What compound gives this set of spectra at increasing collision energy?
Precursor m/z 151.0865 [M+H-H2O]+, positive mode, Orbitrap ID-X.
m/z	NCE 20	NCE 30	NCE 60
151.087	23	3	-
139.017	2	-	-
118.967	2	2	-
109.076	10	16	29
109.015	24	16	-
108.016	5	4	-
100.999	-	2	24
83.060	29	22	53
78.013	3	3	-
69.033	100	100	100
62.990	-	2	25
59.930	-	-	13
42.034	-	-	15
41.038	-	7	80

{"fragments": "109.076 C6H9N2+; 83.060 C4H7N2+; 69.033 C4H5O+; 41.038 C3H5+", "formula": "C8H12N2O2", "smiles": "Cc1ccn(C(C)CC(=O)O)n1"}
